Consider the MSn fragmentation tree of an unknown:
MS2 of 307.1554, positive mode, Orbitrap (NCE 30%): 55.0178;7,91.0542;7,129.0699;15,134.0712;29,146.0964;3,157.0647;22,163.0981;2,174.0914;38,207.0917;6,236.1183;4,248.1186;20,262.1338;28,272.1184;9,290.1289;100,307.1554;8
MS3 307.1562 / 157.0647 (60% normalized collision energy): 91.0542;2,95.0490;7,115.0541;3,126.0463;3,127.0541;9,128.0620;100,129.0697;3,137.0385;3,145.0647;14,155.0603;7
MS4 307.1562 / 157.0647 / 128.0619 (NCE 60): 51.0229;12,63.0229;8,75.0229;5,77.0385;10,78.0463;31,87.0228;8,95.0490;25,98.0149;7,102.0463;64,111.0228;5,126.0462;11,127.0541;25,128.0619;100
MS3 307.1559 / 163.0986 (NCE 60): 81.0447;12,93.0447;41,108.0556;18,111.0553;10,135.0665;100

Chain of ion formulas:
C18H19N4O+, minus C7H10N4 gives C11H9O+, minus CHO gives C10H8+
Question: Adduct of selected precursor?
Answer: [M+H]+
Question: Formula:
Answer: C18H18N4O
Question: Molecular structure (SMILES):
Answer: Cc1cc(NC2CCC(=O)NC2c2ccccc2)ncc1C#N
